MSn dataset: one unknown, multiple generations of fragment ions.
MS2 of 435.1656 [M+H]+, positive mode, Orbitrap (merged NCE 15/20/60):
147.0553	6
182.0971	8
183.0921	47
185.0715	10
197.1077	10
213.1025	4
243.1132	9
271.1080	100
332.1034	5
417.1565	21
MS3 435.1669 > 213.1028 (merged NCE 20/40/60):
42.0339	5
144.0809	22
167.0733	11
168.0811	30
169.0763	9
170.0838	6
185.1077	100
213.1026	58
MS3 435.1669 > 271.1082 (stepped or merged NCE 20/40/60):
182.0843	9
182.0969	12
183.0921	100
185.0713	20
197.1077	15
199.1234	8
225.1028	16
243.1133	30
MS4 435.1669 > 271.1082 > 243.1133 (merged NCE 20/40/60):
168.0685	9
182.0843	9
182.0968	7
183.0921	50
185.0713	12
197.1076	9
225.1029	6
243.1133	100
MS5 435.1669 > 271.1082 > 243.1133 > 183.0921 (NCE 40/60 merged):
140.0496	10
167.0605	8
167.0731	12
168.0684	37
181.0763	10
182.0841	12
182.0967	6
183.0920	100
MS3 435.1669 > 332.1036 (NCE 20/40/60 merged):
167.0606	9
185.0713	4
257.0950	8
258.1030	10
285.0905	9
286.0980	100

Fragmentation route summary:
C23H23N4O5+ -(C10H10N2O4)-> C13H13N2O+
C23H23N4O5+ -(C8H8N2O2)-> C15H15N2O3+ -(CO)-> C14H15N2O2+ -(C2H4O2)-> C12H11N2+
C23H23N4O5+ -(C4H9NO2)-> C19H14N3O3+
{"formula": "C23H22N4O5", "class": "Organoheterocyclic compounds > Diazanaphthalenes > Benzodiazines", "smiles": "CC1(C)NC2N(C1=O)c1ccccc1C2(O)CC(C(=O)O)n1cnc2ccccc2c1=O", "name": "Tryptoquivaline Q"}
